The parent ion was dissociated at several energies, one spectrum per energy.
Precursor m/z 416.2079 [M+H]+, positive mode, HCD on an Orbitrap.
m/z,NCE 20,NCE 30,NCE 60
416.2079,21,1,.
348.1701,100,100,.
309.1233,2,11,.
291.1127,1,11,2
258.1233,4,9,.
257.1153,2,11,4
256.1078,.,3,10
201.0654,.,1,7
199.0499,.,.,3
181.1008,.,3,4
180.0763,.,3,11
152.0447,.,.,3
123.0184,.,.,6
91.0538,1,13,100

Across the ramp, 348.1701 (C21H22N3O2+) is the base peak at the low end and 91.0538 (C7H7+) at the high end.
What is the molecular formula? C24H25N5O2
Best-matching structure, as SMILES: O=C(NCCCn1ccnc1)c1cn(Cc2ccccc2)nc1OCc1ccccc1
